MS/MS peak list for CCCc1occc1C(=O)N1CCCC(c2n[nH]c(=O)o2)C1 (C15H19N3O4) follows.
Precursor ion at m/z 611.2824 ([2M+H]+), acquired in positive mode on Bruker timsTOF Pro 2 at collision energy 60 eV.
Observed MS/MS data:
109.066;309 / 137.060;1000 / 137.983;74 / 200.120;43
